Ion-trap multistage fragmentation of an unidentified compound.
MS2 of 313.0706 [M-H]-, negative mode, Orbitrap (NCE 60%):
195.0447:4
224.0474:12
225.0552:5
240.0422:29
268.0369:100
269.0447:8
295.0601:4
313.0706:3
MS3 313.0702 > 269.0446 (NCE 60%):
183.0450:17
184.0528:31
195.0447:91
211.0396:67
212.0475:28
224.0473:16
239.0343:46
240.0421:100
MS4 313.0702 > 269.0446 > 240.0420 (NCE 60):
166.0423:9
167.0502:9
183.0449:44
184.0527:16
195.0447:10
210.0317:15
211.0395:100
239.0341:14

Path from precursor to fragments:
C17H13O6- -(C2H4O)-> C15H9O5- -(CHO)-> C14H8O4-
{"formula": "C17H14O6", "np_class": "Polyketides; Polycyclic aromatic polyketides; Anthraquinones and anthrones", "smiles": "CC(O)Cc1cc(O)c2c(c1)C(=O)c1cc(O)cc(O)c1C2=O", "name": "1,3,8-trihydroxy-6-[(2S)-2-hydroxypropyl]anthracene-9,10-dione"}
